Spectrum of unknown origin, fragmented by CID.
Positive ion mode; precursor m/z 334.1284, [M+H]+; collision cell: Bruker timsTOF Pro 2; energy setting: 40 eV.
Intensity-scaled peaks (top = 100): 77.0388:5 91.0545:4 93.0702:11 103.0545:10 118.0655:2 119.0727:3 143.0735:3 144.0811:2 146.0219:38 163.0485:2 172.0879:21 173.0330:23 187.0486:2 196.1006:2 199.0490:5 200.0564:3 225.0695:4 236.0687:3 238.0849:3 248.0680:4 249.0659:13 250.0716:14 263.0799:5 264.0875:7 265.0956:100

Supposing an [M+H]+ ion, M works out to 334.1284 - 1.0073 = 333.1211 Da.
formula_candidates=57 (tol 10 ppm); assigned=C16H14F3N5; error=+3.0 ppm; rdbe=11
Product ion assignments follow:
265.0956 C14H12F3N2+, loss of C2H3N3
264.0875 C14H11F3N2+, loss of C2H4N3
250.0716 C13H9F3N2+, loss of C3H6N3
249.0659 C13H8F3N2+, loss of C3H7N3
173.0330 C7H4F3N2+, loss of C9H11N3
172.0879 C10H10N3+, loss of C6H5F3N2
146.0219 C6H3F3N+, loss of C10H12N4
103.0545 C8H7+, loss of C8H8F3N5
93.0702 C7H9+, loss of C9H6F3N5
Cleavage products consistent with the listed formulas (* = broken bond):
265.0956 *Cc1cccc(CNc2cc(C(F)(F)F)ccn2)c1
264.0875 *Cc1cccc(CNc2cc(C(F)(F)F)ccn2)c1
250.0716 *c1cccc(CNc2cc(C(F)(F)F)ccn2)c1
249.0659 *c1cccc(CNc2cc(C(F)(F)F)ccn2)c1
Best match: FC(F)(F)c1ccnc(NCc2cccc(Cn3cncn3)c2)c1 [C16H14F3N5]
